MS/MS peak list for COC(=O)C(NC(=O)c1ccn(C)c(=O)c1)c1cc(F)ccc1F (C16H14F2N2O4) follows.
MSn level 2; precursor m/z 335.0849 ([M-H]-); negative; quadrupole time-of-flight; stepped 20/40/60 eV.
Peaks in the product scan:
108.046:47 (C6H6NO-)
132.033:39 (C7H4N2O-)
147.057:29 (C8H7N2O-)
152.032:22 (C8H4F2N-)
176.032:63
196.045:144
204.032:27 (C10H6NO4-)
224.039:506
239.063:110
240.034:28 (C13H5FN2O2-)
244.045:36
255.057:28 (C14H8FN2O2-)
259.069:367 (C14H9F2N2O-)
303.059:1000 (C15H9F2N2O3-)
315.078:23 (C16H12FN2O4-)
335.085:59 (C16H13F2N2O4-)
CCS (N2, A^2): 179.8
